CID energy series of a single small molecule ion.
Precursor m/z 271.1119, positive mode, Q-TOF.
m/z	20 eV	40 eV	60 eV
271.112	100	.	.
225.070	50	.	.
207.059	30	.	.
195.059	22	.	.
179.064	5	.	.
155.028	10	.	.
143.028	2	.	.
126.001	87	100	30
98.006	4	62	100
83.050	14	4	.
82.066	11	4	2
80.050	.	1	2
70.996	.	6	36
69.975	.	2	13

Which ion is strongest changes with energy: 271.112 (C12H19N2O3S+) at the low end, 98.006 (C4H4NS+) at the high end.
adduct	[M+H]+
formula	C12H18N2O3S
smiles	CCOC1CN(C(=O)c2cc(C)sn2)CC1CO
